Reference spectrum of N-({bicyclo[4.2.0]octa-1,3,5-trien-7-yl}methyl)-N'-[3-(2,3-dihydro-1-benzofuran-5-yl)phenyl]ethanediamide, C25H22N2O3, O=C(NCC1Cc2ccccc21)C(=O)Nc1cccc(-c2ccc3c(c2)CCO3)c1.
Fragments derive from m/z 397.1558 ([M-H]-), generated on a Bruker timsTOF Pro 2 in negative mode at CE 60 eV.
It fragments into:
msms = [(210.093,100),(209.085,20),(119.049,7),(105.071,5),(208.076,4),(182.060,4),(182.074,4)]
